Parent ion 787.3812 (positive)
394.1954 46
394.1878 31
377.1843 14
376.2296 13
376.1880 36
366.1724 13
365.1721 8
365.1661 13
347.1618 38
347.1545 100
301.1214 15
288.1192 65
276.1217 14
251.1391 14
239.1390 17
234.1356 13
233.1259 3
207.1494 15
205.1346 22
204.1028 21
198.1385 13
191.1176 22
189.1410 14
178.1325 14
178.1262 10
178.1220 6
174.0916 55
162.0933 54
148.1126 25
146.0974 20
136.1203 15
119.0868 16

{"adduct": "[2M+H]+", "formula": "C20H25F2N3O3", "fragments": "288.1192 C17H16F2NO+, 251.1391 C13H19N2O3+, 239.1390 C12H19N2O3+, 207.1494 C12H19N2O+, 191.1176 C11H15N2O+, 178.1325 C10H16N3+, 174.0916 C11H12NO+, 148.1126 C10H14N+", "rdbe": "9", "smiles": "CC(=O)NCC12CC(C(=O)NCc3cccc(F)c3F)(C1)C1(CCNCC1)O2", "instrument": "Bruker timsTOF Pro 2", "collision_energy": "60 eV", "ccs": "282.9"}
